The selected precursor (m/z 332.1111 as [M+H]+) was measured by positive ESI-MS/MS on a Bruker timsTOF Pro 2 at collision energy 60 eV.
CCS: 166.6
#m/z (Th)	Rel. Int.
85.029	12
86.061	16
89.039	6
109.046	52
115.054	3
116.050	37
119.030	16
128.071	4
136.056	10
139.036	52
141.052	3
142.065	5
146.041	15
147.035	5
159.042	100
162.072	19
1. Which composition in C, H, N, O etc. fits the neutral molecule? C15H16F3NO4
2. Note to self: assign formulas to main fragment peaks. 159.042 C8H6F3+, 119.030 C8H4F+, 89.039 C7H5+, 86.061 C4H8NO+, 85.029 C4H5O2+
3. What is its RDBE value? 7
4. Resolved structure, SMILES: O=C(O)CC1CN(C(=O)Cc2ccccc2C(F)(F)F)CCO1
